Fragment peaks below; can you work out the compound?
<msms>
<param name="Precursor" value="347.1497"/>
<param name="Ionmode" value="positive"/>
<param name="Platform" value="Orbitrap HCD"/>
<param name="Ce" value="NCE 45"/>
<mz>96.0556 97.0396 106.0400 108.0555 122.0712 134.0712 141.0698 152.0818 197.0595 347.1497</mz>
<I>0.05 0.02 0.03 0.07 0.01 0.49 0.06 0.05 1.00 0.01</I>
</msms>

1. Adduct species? [M+H]+
2. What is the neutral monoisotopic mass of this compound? 346.1430
3. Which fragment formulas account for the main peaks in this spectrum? 197.0595 C13H9O2+, 141.0698 C11H9+, 134.0712 C7H8N3+, 108.0555 C5H6N3+, 96.0556 C4H6N3+
4. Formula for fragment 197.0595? C13H9O2+
5. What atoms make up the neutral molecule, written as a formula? C20H18N4O2
6. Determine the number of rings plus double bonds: 14
7. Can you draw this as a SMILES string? O=C(c1ccc(Oc2ccccc2)cc1)N1CC(Nc2ncccn2)C1
